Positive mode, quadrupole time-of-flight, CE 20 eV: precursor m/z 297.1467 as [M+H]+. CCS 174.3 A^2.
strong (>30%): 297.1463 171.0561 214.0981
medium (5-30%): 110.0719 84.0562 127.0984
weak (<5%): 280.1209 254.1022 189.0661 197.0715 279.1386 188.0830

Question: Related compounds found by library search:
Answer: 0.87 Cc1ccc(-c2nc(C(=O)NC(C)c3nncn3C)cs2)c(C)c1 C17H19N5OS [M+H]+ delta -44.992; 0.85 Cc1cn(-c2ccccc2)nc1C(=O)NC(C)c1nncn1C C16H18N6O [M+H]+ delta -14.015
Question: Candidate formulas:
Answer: C17H19F3O (+2.1 ppm), C15H16N6O (+2.9 ppm), C7H17F5N6O (+3.5 ppm), C14H26ClFOS (+5.8 ppm), C19H20O3 (-6.1 ppm); 31 CHNOPSFCl formulas within 10 ppm
Question: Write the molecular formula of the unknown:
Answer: C15H16N6O
Question: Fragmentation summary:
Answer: 214.0981 C12H12N3O+; 171.0561 C10H7N2O+; 127.0984 C5H11N4+; 110.0719 C5H8N3+; 84.0562 C3H6N3+
Question: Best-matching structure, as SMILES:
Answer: CC(NC(=O)c1cc(-c2ccccc2)[nH]n1)c1nncn1C
Question: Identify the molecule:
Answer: N-[1-(4-methyl-4H-1,2,4-triazol-3-yl)ethyl]-5-phenyl-1H-pyrazole-3-carboxamide
